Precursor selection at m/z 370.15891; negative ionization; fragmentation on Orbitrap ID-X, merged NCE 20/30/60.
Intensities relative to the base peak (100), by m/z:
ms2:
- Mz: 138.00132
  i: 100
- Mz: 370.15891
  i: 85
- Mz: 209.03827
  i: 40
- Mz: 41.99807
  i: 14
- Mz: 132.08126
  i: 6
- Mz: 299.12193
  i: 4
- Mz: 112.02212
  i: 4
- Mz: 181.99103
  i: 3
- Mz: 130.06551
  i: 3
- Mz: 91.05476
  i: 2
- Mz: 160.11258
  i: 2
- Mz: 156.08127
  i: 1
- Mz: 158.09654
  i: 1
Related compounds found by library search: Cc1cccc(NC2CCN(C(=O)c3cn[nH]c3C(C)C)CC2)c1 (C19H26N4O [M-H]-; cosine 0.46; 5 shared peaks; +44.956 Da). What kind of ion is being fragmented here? [M-H]-. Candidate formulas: C18H27FNO4P (0.0 ppm), C10H23F2N9O2S (-0.4 ppm), C15H26ClN7S (+0.8 ppm), C20H25N3O2S (-1.5 ppm), C12H24ClF2N7O2 (+3.7 ppm); 35 CHNOPSFCl formulas within 5 ppm. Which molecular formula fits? C20H25N3O2S. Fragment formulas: 299.12193 C17H19N2OS-; 209.03827 C9H9N2O2S-; 138.00132 C6H4NOS-; 132.08126 C9H10N-; 112.02212 C5H6NS-; 41.99807 CNO-. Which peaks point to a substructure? 41.99807 = cyanate. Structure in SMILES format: CCNC(=O)c1cc(NC(=O)N2CCCC2c2cccc(C)c2)c(C)s1.
